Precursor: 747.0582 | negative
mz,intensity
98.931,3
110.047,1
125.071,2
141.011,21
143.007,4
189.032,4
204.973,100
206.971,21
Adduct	[2M-H]-
Formula	C14H15ClN2O6S
Name	5-chloro-4-[(3,5-dimethyl-1,2-oxazol-4-yl)(methyl)sulfamoyl]-2-methoxybenzoic acid
Smiles	c1(S(=O)(=O)N(C)c2c(C)noc2C)cc(OC)c(C(=O)O)cc1Cl
Instrument	Bruker timsTOF Pro 2
Collision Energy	60 eV
Ccs	251.5
